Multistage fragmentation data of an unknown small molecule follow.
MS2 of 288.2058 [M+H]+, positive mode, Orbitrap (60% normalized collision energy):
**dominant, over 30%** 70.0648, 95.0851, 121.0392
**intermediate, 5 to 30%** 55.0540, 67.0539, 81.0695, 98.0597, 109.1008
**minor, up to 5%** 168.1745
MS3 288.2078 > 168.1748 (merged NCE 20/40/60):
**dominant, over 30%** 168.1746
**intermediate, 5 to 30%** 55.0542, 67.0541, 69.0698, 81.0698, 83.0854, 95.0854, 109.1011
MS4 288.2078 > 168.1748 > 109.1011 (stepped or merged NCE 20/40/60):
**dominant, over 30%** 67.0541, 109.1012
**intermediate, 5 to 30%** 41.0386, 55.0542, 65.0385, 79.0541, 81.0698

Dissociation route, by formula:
C17H26N3O+ -(C6H4N2O)-> C11H22N+ -(C3H9N)-> C8H13+
{"formula": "C17H25N3O", "smiles": "O=C(Nc1ccncc1)N1CCCC1CC1CCCCC1"}
